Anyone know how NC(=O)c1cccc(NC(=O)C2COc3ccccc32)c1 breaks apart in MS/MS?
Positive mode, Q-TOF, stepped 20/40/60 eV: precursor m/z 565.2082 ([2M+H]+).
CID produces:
- Moderate [5-30%]: 91.054, 121.064, 266.084
- Intense [30-100%]: 119.050, 283.106
